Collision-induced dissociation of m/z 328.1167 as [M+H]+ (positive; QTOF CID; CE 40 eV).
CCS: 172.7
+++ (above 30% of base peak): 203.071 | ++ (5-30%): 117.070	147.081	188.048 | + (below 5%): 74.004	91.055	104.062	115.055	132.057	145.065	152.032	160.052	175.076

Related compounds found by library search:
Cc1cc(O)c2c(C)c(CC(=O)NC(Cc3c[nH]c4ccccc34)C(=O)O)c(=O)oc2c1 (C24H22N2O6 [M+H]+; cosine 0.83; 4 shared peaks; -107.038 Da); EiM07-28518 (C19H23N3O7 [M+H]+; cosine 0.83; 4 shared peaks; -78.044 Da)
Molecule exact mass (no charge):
327.1082
Identify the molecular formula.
C16H16F3NO3
Assigned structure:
COc1cc(C)cc2c(C)c(C(=O)N3CC(C(F)(F)F)C3)oc12
Title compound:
1-(7-methoxy-3,5-dimethyl-1-benzofuran-2-carbonyl)-3-(trifluoromethyl)azetidine
